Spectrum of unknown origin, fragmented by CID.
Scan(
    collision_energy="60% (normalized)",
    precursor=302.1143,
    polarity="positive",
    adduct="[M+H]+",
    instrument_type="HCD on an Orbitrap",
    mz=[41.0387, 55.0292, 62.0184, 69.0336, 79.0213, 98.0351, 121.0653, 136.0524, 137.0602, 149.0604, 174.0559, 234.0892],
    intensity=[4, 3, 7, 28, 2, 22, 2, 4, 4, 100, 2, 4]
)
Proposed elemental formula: C15H15N3O4. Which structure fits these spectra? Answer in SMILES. O=C(Nc1nnc(Cc2ccc3c(c2)OCCO3)o1)C1CC1.
